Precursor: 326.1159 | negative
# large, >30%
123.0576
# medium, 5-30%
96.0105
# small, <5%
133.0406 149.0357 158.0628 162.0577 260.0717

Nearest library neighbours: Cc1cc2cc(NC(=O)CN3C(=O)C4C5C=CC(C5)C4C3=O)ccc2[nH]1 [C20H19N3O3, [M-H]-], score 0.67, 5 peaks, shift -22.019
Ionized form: [M-H]-
Molecular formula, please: C17H17N3O4
Calculated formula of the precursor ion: C17H16N3O4-
Anyone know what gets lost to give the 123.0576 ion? C11H9NO3
Candidate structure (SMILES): Cc1ccc(O)c(NC(=O)CN2C(=O)C3C4C=CC(C4)C3C2=O)n1
Instrument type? Bruker timsTOF Pro 2
Collision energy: 40 eV
Collision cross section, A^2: 177.4
